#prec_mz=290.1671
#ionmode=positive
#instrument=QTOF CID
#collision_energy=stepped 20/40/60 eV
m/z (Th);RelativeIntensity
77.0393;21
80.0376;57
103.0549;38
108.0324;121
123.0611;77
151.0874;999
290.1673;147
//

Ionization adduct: [M+H]+
Formula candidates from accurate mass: C13H21F2N3O2 (-1.2 ppm), C16H20FN3O (+2.7 ppm), C10H22F3N3O3 (-5.2 ppm), C19H19N3 (+6.7 ppm), C9H17F2N9 (+8.0 ppm); 13 CHNOPSFCl formulas within 10 ppm
Molecular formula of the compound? C16H20FN3O
Annotate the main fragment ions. 151.0874 C8H11N2O+; 123.0611 C8H8F+; 108.0324 C5H4N2O+
What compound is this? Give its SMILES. CC(C)Cc1cc(C(=O)NCCc2ccc(F)cc2)[nH]n1
